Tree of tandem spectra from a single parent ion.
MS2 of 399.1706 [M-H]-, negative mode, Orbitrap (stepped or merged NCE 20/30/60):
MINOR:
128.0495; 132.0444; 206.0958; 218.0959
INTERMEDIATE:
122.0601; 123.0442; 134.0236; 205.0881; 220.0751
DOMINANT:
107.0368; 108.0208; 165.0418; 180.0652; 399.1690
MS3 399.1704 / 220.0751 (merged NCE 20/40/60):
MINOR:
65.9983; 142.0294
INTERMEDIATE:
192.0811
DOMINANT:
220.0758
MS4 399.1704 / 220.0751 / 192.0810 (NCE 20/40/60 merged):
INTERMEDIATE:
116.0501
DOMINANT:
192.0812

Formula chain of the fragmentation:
C25H23N2O3-, minus C10H13NO2 gives C15H10NO-, minus CO gives C14H10N-
Q: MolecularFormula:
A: C25H24N2O3
Q: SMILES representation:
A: COc1ccc(OCC(=O)NCC(c2ccccc2)c2c[nH]c3ccccc23)cc1
